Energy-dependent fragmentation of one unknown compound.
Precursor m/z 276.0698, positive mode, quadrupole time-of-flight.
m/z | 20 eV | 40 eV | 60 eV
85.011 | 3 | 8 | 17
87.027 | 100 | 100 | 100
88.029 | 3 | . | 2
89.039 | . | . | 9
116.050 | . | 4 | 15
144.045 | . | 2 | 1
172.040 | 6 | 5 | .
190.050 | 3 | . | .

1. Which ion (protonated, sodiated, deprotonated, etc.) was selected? [M+H]+
2. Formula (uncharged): C14H13NO3S
3. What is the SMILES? O=C(OC1CCSC1)c1coc(-c2ccccc2)n1
